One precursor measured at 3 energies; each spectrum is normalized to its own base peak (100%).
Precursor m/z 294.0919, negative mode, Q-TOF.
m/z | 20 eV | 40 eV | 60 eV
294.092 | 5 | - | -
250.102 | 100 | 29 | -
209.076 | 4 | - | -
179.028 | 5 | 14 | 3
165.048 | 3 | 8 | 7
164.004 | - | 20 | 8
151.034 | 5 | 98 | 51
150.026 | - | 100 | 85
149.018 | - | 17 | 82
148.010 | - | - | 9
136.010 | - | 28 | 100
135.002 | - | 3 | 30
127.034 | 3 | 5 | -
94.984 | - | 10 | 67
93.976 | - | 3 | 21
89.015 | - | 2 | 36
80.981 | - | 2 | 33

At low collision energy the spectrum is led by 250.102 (C12H16N3OS-); at high energy, 136.010 (C6H4N2S-) takes over.
ADDUCT: [M-H]-
FORMULA: C13H17N3O3S
SMILES: Cc1nn(C)c2sc(C(=O)N(CC(=O)O)C(C)C)cc12
